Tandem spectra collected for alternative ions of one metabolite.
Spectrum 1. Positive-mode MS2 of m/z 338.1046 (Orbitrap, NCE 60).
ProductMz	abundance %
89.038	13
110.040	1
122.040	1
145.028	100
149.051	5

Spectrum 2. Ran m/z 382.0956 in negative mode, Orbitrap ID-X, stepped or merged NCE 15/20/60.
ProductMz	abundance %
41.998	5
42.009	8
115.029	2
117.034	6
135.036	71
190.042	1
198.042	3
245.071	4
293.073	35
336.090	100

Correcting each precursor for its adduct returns 337.0973 from 338.1046 as [M+H]+, 337.0974 from 382.0956 as [M+HCOO]-.
1. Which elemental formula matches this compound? C17H12FN5O2
2. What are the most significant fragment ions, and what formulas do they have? from the [M+HCOO]- precursor, 336.090 C17H11FN5O2-; 198.042 C9H4N5O-; 41.998 CNO-
3. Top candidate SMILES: O=C(NCc1nnnn1-c1ccc(F)cc1)c1cc2ccccc2o1
